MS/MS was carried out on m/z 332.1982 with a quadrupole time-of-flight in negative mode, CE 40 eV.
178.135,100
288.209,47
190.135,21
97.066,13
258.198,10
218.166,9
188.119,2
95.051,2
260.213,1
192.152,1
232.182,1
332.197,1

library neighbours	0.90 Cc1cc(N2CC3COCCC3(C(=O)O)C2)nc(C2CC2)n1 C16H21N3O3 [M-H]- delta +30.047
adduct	[M-H]-
candidate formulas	C18H27N3O3 (+0.7 ppm), C16H29F2N3S (+1.4 ppm), C15H28FN3O4 (-2.7 ppm); 16 CHNOPSFCl formulas within 10 ppm
formula	C18H27N3O3
neutral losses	CO2 (carbon dioxide) to 288.209
rdbe	7
smiles	Cc1nc(C(C)(C)C)nc(N2CC3COCCC3(C(=O)O)C2)c1C
